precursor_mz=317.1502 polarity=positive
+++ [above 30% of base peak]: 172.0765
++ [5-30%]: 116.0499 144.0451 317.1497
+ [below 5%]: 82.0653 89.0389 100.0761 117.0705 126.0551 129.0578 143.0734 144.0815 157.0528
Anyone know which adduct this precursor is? [M+H]+
Formula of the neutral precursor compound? C17H20N2O4
Peak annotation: 172.0765 C11H10NO+, 144.0451 C9H6NO+, 126.0551 C6H8NO2+, 116.0499 C8H6N+
Write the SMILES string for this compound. CCn1cc(C(=O)N2CCCC(O)(C(=O)O)C2)c2ccccc21
Instrument: Bruker timsTOF Pro 2
Which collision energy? 20/40/60 eV combined
Collision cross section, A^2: 173.0
